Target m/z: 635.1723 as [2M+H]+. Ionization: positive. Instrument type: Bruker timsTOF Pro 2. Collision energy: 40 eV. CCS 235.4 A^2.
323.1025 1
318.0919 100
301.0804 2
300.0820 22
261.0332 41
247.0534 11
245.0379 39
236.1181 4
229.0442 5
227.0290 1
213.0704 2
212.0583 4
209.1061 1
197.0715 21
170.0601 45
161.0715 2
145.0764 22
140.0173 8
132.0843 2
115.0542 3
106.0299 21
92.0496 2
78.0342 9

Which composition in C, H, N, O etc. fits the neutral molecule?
C15H15N3O3S
Assign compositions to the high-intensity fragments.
245.0379 C12H9N2O2S+; 197.0715 C12H9N2O+; 106.0299 C6H4NO+
Substructure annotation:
amide, sulfonamide, benzene ring, pyridine
Proposed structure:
O=C(Nc1cccc(S(=O)(=O)NC2CC2)c1)c1ccccn1
Can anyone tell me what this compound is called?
N-[3-(cyclopropylsulfamoyl)phenyl]pyridine-2-carboxamide
